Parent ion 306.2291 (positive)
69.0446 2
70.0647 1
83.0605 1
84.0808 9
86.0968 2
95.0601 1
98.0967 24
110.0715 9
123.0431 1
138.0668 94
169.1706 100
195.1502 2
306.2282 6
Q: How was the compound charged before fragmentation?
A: [M+H]+
Q: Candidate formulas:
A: C16H27N5O (+0.9 ppm), C14H32N3O2P (-4.6 ppm), C15H32ClN3O (-5.1 ppm), C15H31NO5 (+5.2 ppm); 7 CHNOPSFCl formulas within 10 ppm
Q: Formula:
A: C16H27N5O
Q: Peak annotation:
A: 169.1706 C10H21N2+; 138.0668 C6H8N3O+; 98.0967 C6H12N+
Q: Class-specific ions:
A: 84.0808 = tetrahydropyridinium (piperidine type)
Q: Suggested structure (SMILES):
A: Cc1cc(NC(=O)N2CCC(CN3CCCCC3)C2)nn1C
Q: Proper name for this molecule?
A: N-(1,5-dimethyl-1H-pyrazol-3-yl)-3-[(piperidin-1-yl)methyl]pyrrolidine-1-carboxamide
Q: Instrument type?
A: Bruker timsTOF Pro 2
Q: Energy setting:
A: 20/40/60 eV combined
Q: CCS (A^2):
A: 173.1
